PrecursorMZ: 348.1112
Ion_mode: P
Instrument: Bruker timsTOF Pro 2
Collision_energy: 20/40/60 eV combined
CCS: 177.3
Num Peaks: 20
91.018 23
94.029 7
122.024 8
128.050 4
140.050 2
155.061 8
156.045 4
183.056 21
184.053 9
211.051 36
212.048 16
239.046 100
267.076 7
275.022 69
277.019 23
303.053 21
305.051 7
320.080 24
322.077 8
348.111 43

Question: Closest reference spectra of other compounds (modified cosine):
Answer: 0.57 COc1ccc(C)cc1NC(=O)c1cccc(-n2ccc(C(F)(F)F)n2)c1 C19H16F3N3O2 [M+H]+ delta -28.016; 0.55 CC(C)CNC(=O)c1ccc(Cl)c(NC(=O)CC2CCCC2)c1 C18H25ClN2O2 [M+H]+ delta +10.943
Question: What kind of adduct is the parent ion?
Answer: [M+H]+
Question: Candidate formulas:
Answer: C17H18ClN3O3 (+0.7 ppm), C11H19ClN7O2P (+3.7 ppm), C12H18ClF4N3O2 (+4.5 ppm), C12H18FN5O4S (-7.0 ppm); 82 CHNOPSFCl formulas within 10 ppm
Question: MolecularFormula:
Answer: C17H18ClN3O3
Question: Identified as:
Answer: N-[2-chloro-5-(dimethylcarbamoyl)phenyl]-2-ethoxypyridine-4-carboxamide
Question: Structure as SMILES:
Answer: O=C(c1ccc(Cl)c(NC(=O)c2ccnc(OCC)c2)c1)N(C)C
